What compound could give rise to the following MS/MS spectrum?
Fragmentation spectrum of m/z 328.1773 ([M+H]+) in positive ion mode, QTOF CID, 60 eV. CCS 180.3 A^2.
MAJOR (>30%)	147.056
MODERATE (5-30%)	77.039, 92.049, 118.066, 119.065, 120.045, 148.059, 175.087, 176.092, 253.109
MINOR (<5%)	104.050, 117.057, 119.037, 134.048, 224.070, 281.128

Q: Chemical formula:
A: C17H21N5O2
Q: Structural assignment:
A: CCCc1cc(NC(=O)c2cccc(N3CCCNC3=O)c2)n[nH]1
